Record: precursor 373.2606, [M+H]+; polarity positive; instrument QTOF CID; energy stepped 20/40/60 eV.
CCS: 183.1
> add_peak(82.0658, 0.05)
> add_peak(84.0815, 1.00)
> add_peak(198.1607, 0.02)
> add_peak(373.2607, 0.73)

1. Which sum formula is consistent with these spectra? C21H32N4O2
2. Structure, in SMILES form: C(Cc1c(C)cccc1C)NC(=O)N1CCN(C(=O)C2CCCN2C)CC1
